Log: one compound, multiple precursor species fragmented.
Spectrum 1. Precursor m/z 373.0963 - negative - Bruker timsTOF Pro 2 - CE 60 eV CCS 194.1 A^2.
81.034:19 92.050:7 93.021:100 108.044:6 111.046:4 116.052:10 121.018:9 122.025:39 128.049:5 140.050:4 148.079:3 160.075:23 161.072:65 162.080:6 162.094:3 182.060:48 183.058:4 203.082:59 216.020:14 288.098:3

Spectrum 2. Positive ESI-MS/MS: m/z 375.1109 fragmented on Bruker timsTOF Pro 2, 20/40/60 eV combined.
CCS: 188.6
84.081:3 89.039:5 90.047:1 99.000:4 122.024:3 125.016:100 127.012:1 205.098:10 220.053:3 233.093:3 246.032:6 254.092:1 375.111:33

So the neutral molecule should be 374.1036 from 373.0963 as [M-H]-; 374.1036 from 375.1109 as [M+H]+.
Assigned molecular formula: C19H19ClN2O4
Annotated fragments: from the [M-H]- precursor, 203.082 C11H11N2O2-; 182.060 C12H8NO-; 122.025 C6H4NO2-; 92.050 C6H6N-; 81.034 C5H5O-
Output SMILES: c1(C(=O)NC2(C(=O)O)CCCC2)ccc(=O)n(Cc2ccccc2Cl)c1
